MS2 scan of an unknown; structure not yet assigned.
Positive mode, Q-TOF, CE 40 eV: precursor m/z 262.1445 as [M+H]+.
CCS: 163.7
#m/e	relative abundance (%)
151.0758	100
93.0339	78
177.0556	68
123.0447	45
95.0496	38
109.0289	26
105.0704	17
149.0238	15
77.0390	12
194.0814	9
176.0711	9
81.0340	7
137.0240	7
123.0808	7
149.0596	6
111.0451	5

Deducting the [M+H]+ adduct from the precursor gives 262.1445 - 1.0073 = 261.1372 Da.
Within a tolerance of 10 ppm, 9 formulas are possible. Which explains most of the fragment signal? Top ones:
C8H19N7OS +0.2 ppm, 67%
C15H19NO3 +2.8 ppm, 100%
C9H20N5O2P +6.7 ppm, 80%
C8H16FN7O2 +8.7 ppm, 80%
Fragment-based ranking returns C15H19NO3; error = +2.8 ppm, RDBE = 7.
Assigned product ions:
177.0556 C10H9O3+, loss of C5H11N
151.0758 C9H11O2+, loss of C6H9NO
123.0447 C7H7O2+, loss of C8H13NO
109.0289 C6H5O2+, loss of C9H15NO
105.0704 C8H9+, loss of C7H11NO3
95.0496 C6H7O+, loss of C9H13NO2
93.0339 C6H5O+, loss of C9H15NO2
Structural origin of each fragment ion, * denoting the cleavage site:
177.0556 *C(=O)c1ccc2c(c1)OCCCO2
151.0758 *c1ccc2c(c1)OCCCO2
Name: N-cyclopentyl-3,4-dihydro-2H-1,5-benzodioxepine-7-carboxamide; Formula: C15H19NO3; SMILES: O=C(NC1CCCC1)c1ccc2c(c1)OCCCO2
